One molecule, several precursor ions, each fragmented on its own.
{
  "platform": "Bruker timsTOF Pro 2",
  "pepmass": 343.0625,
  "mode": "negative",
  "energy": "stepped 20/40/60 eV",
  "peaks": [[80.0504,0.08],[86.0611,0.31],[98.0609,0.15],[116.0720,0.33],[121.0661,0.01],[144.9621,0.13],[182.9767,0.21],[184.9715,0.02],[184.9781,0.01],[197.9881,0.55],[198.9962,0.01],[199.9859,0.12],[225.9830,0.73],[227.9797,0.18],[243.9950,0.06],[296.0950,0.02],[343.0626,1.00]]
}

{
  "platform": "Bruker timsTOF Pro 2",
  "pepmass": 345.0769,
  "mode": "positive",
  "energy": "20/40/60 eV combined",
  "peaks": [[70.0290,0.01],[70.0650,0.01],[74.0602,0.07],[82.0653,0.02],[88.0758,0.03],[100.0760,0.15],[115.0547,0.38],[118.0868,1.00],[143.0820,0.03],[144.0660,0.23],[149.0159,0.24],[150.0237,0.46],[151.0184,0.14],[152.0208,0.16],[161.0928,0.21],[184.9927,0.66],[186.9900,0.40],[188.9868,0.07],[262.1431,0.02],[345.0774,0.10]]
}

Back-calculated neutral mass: 344.0698 from 343.0625 as [M-H]-; 344.0696 from 345.0769 as [M+H]+.
Formula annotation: C15H18Cl2N2O3
Fragment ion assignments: from the [M-H]- precursor, 225.9830 C10H6Cl2NO-; 197.9881 C9H6Cl2N-; 182.9767 C9H5Cl2-; 116.0720 C5H10NO2-; 86.0611 C4H8NO-
Can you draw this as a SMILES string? O=C(NC1CCc2c1ccc(Cl)c2Cl)N1CCOC(CO)C1
